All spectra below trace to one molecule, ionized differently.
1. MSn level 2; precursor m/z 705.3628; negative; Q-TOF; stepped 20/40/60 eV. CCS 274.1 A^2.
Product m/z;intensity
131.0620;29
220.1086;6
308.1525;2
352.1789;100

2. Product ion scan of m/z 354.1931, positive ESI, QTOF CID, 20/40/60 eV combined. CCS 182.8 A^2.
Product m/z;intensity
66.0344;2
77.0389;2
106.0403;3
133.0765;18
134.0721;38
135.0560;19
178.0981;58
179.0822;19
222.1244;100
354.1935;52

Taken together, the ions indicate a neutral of 353.1850 from 705.3628 as [2M-H]-; 353.1858 from 354.1931 as [M+H]+.
Q: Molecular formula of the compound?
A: C19H23N5O2
Q: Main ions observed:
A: from the [M+H]+ precursor, 222.1244 C11H16N3O2+; 179.0822 C9H11N2O2+; 178.0981 C9H12N3O+; 135.0560 C7H7N2O+; 134.0721 C7H8N3+
Q: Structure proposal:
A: Cc1nc2ccccc2n1CCNC(=O)c1n[nH]c2c1CC(C)OC2C
